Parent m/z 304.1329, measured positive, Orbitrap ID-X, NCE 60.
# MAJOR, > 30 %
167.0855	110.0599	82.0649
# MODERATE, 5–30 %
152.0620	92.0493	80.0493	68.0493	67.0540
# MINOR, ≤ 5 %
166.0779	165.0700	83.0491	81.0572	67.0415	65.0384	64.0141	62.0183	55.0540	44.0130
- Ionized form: [M+H-H2O]+
- What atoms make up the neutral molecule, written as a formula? C20H19NO3
- Report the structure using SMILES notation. O=C(Cc1ccc(-c2ccccc2)cc1)NCC(O)c1ccoc1
